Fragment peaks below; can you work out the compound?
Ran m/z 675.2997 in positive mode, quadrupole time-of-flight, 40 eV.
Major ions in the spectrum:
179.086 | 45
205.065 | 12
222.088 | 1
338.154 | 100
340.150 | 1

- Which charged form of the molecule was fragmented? [2M+H]+
- Neutral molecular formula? C16H23N3O3S
- What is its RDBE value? 7
- Anyone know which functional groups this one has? sulfonamide; urea; benzene ring; piperidine
- Give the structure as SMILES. NS(=O)(=O)CC1CCN(C(=O)NC2Cc3ccccc3C2)CC1
- Can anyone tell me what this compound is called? N-(2,3-dihydro-1H-inden-2-yl)-4-(sulfamoylmethyl)piperidine-1-carboxamide
